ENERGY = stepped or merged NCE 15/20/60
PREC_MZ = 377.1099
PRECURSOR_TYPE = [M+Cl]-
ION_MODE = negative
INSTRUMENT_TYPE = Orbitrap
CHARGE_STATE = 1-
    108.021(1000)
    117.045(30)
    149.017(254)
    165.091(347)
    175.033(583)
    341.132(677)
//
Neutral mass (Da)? 342.1402
Formula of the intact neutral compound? C19H22N2O2S
Which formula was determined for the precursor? C19H22ClN2O2S-
Structure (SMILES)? CCC(C)Oc1ccc(OCCSc2nc3ccccc3[nH]2)cc1
